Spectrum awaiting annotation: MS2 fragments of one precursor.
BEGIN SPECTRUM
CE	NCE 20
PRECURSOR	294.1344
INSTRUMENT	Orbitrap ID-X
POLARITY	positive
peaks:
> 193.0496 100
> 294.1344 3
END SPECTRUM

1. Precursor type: [M+H]+
2. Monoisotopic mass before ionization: 293.1263
3. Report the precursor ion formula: C15H20NO5+
4. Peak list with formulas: 193.0496 C10H9O4+
5. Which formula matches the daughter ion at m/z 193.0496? C10H9O4+
6. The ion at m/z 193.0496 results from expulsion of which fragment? C5H11NO
7. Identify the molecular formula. C15H19NO5
8. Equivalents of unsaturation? 7
9. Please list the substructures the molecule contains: carboxylic acid; amide; methoxy; benzene ring
10. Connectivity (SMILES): COc1cc(C)c(C(=O)NCC2CCCO2)cc1C(=O)O
